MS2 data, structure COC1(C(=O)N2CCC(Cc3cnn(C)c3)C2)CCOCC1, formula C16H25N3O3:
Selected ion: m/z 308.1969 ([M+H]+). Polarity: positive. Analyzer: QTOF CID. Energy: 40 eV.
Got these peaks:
| MZ | INTENSITY |
| :--- | :--- |
| 95.061 | 1.00 |
| 246.161 | 0.74 |
| 151.100 | 0.54 |
| 150.092 | 0.41 |
| 135.092 | 0.15 |
| 149.108 | 0.09 |
| 166.135 | 0.08 |
| 115.076 | 0.07 |
| 147.092 | 0.06 |
| 85.066 | 0.06 |
| 83.050 | 0.05 |
| 192.114 | 0.05 |
